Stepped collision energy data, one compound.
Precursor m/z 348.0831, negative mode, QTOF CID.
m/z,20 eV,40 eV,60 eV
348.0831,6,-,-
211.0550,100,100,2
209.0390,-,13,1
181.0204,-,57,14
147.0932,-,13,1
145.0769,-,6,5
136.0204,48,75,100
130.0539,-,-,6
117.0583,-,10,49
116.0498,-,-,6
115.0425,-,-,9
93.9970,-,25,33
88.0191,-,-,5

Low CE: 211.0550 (C9H11N2O2S-) most intense. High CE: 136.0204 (C7H3FNO-) most intense.
Q: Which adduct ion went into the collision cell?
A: [M-H]-
Q: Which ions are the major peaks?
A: 211.0550 C9H11N2O2S-, 209.0390 C9H9N2O2S-, 136.0204 C7H3FNO-, 117.0583 C8H7N-, 93.9970 CH4NO2S-
Q: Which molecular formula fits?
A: C16H16FN3O3S
Q: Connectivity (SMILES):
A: CNS(=O)(=O)c1ccc2c(c1)N(C(=O)Cc1ncccc1F)CC2
